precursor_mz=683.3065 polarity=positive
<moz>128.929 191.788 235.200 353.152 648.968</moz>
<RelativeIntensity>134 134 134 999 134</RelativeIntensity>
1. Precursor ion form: [2M+Na]+
2. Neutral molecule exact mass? 330.1580
3. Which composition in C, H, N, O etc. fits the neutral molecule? C18H22N2O4
4. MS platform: Bruker timsTOF Pro 2
5. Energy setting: 20 eV
6. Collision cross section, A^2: 241.7
